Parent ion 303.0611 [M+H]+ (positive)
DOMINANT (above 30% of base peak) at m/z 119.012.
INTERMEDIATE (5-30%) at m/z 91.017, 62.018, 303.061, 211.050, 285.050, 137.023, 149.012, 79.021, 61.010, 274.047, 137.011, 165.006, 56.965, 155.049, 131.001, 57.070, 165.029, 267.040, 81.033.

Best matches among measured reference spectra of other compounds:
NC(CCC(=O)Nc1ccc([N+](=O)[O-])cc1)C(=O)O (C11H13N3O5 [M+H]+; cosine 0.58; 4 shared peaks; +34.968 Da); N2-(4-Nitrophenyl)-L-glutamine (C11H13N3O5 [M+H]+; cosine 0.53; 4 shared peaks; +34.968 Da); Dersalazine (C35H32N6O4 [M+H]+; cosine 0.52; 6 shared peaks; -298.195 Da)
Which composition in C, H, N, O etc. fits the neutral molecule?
C14H10N2O6
Which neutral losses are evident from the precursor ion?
H2O (water) to 285.050
Class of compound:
Organoheterocyclic compounds > Azobenzenes
Detected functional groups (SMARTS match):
carboxylic acid; phenol; benzene ring
Proposed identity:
Olsalazine
Resolved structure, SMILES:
C(=O)(O)c1cc(N=Nc2ccc(O)c(C(=O)O)c2)ccc1O
Instrument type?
Orbitrap ID-X
Collision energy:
NCE 45%
